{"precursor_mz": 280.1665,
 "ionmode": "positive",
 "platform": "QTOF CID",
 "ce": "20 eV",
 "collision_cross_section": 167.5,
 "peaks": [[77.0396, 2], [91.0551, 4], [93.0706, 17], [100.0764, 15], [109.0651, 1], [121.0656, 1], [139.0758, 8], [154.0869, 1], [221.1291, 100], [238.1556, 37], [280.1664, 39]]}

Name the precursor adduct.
[M+H]+
Identify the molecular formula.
C14H21N3O3
Identify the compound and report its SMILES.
CC(=O)NC(C)(C)c1noc(C2CC23CCOCC3)n1
Title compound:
N-[2-(5-{6-oxaspiro[2.5]octan-1-yl}-1,2,4-oxadiazol-3-yl)propan-2-yl]acetamide
